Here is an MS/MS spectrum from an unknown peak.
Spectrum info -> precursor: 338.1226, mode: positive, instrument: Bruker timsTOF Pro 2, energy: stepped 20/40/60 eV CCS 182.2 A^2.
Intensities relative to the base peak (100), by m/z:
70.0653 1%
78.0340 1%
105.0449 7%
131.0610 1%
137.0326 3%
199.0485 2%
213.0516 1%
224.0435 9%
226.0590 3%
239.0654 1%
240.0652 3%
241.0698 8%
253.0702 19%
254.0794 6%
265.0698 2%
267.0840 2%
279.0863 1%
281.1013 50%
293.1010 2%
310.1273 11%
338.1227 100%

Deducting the [M+H]+ adduct from the precursor gives 338.1226 - 1.0073 = 337.1153 Da.
Accurate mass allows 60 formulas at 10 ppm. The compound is C15H14F3N5O (+0.8 ppm, 10 rings plus double bonds).
Can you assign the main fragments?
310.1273 C14H15F3N5+, loss of carbon monoxide (CO)
281.1013 C13H12F3N4+, loss of C2H3NO
253.0702 C11H8F3N4+, loss of C4H7NO
241.0698 C10H8F3N4+, loss of C5H7NO
224.0435 C10H5F3N3+, loss of C5H10N2O
Substructure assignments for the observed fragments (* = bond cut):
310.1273 *CN(CC(C)N*)c1cc(C(F)(F)F)nc(-c2cccnc2)n1
281.1013 *C(C)CN(*)c1cc(C(F)(F)F)nc(-c2cccnc2)n1
241.0698 *N(*)c1cc(C(F)(F)F)nc(-c2cccnc2)n1
224.0435 *c1cc(C(F)(F)F)nc(-c2cccnc2)n1
The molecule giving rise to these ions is CC1CN(c2cc(C(F)(F)F)nc(-c3cccnc3)n2)CC(=O)N1 (C15H14F3N5O).
